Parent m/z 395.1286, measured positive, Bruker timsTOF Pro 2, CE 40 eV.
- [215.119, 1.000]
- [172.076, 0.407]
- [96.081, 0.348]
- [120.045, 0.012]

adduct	[M+H]+
formula	C21H19ClN4O2
fragments	215.119 C13H15N2O+; 172.076 C11H10NO+; 96.081 C6H10N+
groups	tertiary amine, benzene ring, piperidine, pyrimidine, aryl chloride
smiles	O=c1[nH]c(CN2CCC(c3nc4ccccc4o3)CC2)nc2ccc(Cl)cc12
name	2-{[4-(1,3-benzoxazol-2-yl)piperidin-1-yl]methyl}-6-chloro-3,4-dihydroquinazolin-4-one
